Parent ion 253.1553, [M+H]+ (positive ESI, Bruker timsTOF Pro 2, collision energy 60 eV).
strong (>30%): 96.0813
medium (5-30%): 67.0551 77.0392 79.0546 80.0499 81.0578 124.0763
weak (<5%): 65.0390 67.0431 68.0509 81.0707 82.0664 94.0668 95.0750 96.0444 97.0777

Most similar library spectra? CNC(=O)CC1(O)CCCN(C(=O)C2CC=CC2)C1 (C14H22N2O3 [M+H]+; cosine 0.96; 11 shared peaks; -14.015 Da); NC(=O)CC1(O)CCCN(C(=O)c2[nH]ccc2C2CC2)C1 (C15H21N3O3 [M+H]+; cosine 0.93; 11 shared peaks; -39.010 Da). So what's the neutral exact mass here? 252.1474. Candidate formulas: C10H21FN2O4 (-2.0 ppm), C13H20N2O3 (+2.5 ppm), C11H22F2N2S (+3.4 ppm), C11H25O4P (-4.1 ppm), C12H25ClO3 (-4.8 ppm); 10 CHNOPSFCl formulas within 10 ppm. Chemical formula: C13H20N2O3. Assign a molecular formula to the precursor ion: C13H21N2O3+. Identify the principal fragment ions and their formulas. 124.0763 C7H10NO+, 96.0813 C6H10N+, 94.0668 C6H8N+, 81.0578 C5H7N+, 80.0499 C5H6N+, 79.0546 C6H7+, 77.0392 C6H5+, 67.0551 C5H7+. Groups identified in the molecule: amide, alcohol, piperidine. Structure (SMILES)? N1(C(=O)C2CC=CC2)CCCC(O)(CC(N)=O)C1.
